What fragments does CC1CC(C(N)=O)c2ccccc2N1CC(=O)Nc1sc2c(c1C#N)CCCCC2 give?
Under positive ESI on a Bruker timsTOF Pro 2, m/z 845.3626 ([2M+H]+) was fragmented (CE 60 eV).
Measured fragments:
over 30% | 186.092 [C12H12NO+], 203.118 [C12H15N2O+], 378.165 [C22H24N3OS+]
5 to 30% | 158.096 [C11H12N+], 158.102
